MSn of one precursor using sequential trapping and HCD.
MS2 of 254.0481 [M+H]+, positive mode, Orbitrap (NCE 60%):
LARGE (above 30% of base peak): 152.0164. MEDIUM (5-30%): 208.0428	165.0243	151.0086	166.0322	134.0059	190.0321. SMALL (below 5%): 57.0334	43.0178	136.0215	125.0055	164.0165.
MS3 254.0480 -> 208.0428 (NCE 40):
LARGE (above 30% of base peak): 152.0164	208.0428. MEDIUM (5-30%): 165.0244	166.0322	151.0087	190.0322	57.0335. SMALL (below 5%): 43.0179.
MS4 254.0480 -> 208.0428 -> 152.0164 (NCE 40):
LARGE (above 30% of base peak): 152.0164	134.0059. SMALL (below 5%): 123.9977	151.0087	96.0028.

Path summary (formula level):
C11H12NO4S+ -(CH2O2)-> C10H10NO2S+ -(C3H4O)-> C7H6NOS+
Question: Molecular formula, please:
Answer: C11H11NO4S
Question: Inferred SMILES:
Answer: CC(O)(Cn1ccc2sccc2c1=O)C(=O)O
